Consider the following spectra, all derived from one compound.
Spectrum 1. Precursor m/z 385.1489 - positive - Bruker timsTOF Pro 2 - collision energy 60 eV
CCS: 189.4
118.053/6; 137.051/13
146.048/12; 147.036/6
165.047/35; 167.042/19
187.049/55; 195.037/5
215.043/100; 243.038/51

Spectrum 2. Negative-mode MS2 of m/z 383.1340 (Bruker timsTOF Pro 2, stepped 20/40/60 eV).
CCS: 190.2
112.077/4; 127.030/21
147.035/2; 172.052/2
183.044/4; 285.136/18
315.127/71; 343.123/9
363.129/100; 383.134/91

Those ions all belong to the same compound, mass 384.1416 from 385.1489 as [M+H]+, 384.1413 from 383.1340 as [M-H]-.
{"formula": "C17H19F3N4O3", "fragments": "from the [M+H]+ precursor, 243.038 C10H6F3N2O2+; 215.043 C9H6F3N2O+; 187.049 C8H6F3N2+; 167.042 C8H5F2N2+", "smiles": "CNC(=O)C1(C)CCN(C(=O)c2ccc3c(c2)[nH]c(=O)n3CC(F)(F)F)C1"}
